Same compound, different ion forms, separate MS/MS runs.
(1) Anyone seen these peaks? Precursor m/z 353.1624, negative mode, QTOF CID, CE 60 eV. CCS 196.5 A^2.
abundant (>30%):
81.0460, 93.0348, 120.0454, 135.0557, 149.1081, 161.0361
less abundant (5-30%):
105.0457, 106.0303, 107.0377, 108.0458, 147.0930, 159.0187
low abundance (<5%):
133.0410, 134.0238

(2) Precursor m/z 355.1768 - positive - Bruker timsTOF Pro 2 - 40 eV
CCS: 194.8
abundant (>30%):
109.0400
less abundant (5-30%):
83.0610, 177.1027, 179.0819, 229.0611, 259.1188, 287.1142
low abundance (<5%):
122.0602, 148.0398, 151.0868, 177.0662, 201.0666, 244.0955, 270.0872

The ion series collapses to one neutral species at 354.1697 from 353.1624 as [M-H]-; 354.1695 from 355.1768 as [M+H]+.
1. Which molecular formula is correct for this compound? C19H22N4O3
2. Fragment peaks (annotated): from the [M+H]+ precursor, 287.1142 C14H15N4O3+, 179.0819 C9H11N2O2+, 177.1027 C10H13N2O+, 109.0400 C5H5N2O+, 83.0610 C4H7N2+
3. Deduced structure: Cc1c(C(=O)Nc2ccc3c(c2)N(C)C(=O)CO3)cnn1C1CCCC1
